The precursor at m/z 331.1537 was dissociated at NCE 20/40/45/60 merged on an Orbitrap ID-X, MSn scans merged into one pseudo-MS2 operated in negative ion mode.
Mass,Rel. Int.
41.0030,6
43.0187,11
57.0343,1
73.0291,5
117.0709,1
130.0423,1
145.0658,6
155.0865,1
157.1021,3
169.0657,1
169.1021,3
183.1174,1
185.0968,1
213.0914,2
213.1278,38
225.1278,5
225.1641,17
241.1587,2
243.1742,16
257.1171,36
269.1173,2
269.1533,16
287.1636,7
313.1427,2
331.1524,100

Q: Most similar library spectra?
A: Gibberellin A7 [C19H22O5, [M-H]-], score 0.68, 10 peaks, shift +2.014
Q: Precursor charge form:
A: [M-H]-
Q: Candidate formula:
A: C19H24O5
Q: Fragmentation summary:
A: 257.1171 C16H17O3-, 225.1641 C17H21-, 213.1278 C15H17O-
Q: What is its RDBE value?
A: 8
Q: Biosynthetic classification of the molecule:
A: Terpenoids > Diterpenoids
Q: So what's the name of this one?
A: Gibberellin A4
Q: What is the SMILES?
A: C=C1CC23CC1CCC2C12CCC(O)C(C)(C(=O)O1)C2C3C(=O)O
Q: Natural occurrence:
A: Pisum sativum, Pinus sylvestris, Pinus attenuata and 19 more
